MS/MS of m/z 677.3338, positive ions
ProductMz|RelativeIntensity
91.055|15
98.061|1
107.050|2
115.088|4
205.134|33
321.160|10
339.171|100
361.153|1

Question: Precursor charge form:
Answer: [2M+H]+
Question: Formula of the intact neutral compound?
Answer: C20H22N2O3
Question: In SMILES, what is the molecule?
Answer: O=C(Cc1ccccc1O)NCC1CC(=O)N(Cc2ccccc2)C1
Question: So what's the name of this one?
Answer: N-[(1-benzyl-5-oxopyrrolidin-3-yl)methyl]-2-(2-hydroxyphenyl)acetamide
Question: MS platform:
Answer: Bruker timsTOF Pro 2
Question: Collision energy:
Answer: 20/40/60 eV combined
Question: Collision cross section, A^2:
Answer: 258.0
